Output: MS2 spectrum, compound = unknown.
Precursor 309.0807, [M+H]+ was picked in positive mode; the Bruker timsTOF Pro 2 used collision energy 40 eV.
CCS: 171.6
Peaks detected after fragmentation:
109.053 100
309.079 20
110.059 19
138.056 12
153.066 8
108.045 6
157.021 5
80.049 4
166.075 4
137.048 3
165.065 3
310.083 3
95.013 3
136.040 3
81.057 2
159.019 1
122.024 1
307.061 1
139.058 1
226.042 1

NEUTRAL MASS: 308.0728
PRECURSOR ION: C15H15ClFN2O2+
FRAGMENTS: 157.021 C8H7ClF+; 153.066 C7H9N2O2+; 138.056 C7H8NO2+; 108.045 C6H6NO+; 80.049 C5H6N+
FORMULA: C15H14ClFN2O2
RDBE: 9
GROUPS: amide, benzene ring, pyridine, aryl fluoride, aryl chloride
SMILES: Cn1cc(C(=O)NCCc2c(F)cccc2Cl)ccc1=O
